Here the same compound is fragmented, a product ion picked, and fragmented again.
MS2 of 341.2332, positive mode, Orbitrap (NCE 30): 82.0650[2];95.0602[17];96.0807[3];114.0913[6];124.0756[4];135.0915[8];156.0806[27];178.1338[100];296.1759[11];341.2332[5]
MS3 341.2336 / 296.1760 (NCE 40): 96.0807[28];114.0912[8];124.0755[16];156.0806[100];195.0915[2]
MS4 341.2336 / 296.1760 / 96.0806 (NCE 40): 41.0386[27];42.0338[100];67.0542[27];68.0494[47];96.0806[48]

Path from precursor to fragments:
C20H29N4O+, minus C2H7N gives C18H22N3O+, minus C12H12N2O gives C6H10N+
{"adduct": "[M+H]+", "formula": "C20H28N4O", "smiles": "C(C(=O)Nc1ccccc1C(C)C)N1CCC(Cc2cnn(C)c2)C1"}
